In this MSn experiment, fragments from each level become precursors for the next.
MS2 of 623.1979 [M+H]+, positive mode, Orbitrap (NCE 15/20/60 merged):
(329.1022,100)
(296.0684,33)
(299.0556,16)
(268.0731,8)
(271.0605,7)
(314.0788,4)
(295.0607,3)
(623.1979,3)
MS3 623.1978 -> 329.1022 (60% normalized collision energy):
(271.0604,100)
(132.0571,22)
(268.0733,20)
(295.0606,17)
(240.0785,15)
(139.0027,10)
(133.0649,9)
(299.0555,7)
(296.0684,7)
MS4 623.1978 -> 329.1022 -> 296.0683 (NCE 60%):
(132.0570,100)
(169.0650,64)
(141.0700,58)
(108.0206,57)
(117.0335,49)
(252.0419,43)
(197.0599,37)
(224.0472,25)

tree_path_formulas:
C29H35O15+ -(C11H18O9)-> C18H17O6+ -(CH5O)-> C17H12O5+
State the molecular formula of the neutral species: C29H34O15. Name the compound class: Phenylpropanoids and polyketides > Isoflavonoids > Isoflavonoid O-glycosides. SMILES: c1cc(OC)ccc1-c1coc2c(OC)c(OC)cc(OC3OC(CO)C(O)C(O)C3OC3OCC(O)C(O)C3O)c2c1=O.
